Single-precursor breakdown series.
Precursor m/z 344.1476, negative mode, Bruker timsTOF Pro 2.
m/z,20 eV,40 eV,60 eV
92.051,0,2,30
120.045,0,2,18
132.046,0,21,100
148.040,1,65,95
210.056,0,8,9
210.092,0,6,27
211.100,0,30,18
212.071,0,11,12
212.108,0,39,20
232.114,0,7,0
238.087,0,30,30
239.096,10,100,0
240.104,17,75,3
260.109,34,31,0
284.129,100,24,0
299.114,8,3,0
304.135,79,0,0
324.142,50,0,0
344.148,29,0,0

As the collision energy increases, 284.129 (C17H18NO3-) gives way to 132.046 (C8H6NO-) as the dominant ion.
ADDUCT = [M-H]-
FORMULA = C17H22F3NO3
SMILES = Cc1cc(NC(=O)C2CCCCC2C(F)(F)F)ccc1OCCO
